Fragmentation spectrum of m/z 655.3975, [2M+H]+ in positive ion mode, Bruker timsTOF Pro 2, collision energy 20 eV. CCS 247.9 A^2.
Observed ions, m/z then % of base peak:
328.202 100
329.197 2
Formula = C19H25N3O2
